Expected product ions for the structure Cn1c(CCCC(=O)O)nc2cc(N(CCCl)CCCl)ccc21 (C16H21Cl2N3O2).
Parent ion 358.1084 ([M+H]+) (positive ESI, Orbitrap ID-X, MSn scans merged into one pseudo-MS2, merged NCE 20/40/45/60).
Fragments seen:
m/z	358.1078	340.0976	304.1210	285.0793	276.1261	276.0898	270.0557	246.1236	242.1285	241.1208	240.1129	236.0947	228.1129	212.1182	200.1181	187.1103	173.0947	172.0869	170.0712	158.0712
height	100	33	29	13	6	6	8	10	7	6	16	19	50	10	20	4	16	4	4	15
ann	C16H22Cl2N3O2+	C16H20Cl2N3O+	C16H19ClN3O+	-	C15H19ClN3+	C14H15ClN3O+	C12H14Cl2N3+	C13H16N3O2+	C14H16N3O+	-	C14H14N3O+	C12H15ClN3+	C13H14N3O+	C13H14N3+	C12H14N3+	C11H13N3+	C10H11N3+	C10H10N3+	C10H8N3+	-
